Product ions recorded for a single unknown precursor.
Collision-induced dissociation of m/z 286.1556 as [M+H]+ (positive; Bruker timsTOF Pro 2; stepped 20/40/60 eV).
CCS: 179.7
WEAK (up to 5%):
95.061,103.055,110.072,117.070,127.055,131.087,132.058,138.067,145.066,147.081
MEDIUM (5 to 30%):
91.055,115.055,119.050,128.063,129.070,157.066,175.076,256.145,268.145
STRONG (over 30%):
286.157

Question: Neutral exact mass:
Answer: 285.1477
Question: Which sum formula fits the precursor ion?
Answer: C16H20N3O2+
Question: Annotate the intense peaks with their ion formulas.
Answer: 175.076 C11H11O2+, 119.050 C8H7O+, 91.055 C7H7+
Question: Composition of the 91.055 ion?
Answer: C7H7+
Question: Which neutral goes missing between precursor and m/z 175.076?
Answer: C5H9N3
Question: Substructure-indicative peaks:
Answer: 91.055 = benzyl/tropylium
Question: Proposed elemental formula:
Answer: C16H19N3O2
Question: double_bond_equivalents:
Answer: 9
Question: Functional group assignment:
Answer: amide; benzene ring; pyrazole
Question: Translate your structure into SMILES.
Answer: Cc1n[nH]c(C)c1NC(=O)c1cccc(C2CCOC2)c1
